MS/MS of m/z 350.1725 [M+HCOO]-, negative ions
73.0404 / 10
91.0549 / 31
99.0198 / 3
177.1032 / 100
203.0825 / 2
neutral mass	305.1739
formula	C16H23N3O3
precursor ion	C17H24N3O5-
fragments	177.1032 C10H13N2O-; 91.0549 C7H7-; 73.0404 C2H5N2O-
smiles	C1(CNC(=O)NCC(=O)NCCc2ccccc2)CCCO1
instrument	Bruker timsTOF Pro 2
collision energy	40 eV
ccs	186.5
